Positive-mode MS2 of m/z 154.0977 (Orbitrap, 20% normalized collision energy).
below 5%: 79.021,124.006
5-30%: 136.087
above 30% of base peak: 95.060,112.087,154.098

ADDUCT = [M+H]+
NEUTRAL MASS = 153.0902
FORMULA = C7H11N3O
PRECURSOR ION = C7H12N3O+
FRAGMENTS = 136.087 C7H10N3+, 112.087 C5H10N3+, 95.060 C5H7N2+
NEUTRAL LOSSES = H2O (water) to 136.087; C2H2O (ketene) to 112.087
CLASS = Carboxylic acids and derivatives / Carboxylic acid derivatives
SMILES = CC(=O)NCCc1cnc[nH]1
NAME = N-Acetylhistamine
